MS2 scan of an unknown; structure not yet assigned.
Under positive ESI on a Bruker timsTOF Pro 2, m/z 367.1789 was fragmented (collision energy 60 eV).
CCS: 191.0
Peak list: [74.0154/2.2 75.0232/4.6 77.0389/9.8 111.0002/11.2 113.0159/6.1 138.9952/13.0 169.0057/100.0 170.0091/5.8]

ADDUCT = [M+H]+
FORMULA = C19H27ClN2O3
SMILES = C(=O)(NC(C)C(C)C)C1CCN(Cc2cc(Cl)c3c(c2)OCO3)CC1
